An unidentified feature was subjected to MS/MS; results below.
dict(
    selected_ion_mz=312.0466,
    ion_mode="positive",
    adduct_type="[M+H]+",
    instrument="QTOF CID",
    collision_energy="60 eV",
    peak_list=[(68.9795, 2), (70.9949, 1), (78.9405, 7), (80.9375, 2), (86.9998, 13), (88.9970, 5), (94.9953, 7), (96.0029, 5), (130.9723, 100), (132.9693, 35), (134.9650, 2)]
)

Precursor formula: C14H15ClNO3S+
Which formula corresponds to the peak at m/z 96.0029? C5H4S+
Neutral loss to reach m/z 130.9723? C9H11NO3
Elemental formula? C14H14ClNO3S
Hydrogen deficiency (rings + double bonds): 8
Groups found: amide, alcohol, benzene ring, thiophene, aryl chloride
Predicted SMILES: O=C(NCCO)c1ccc(OCc2ccc(Cl)s2)cc1
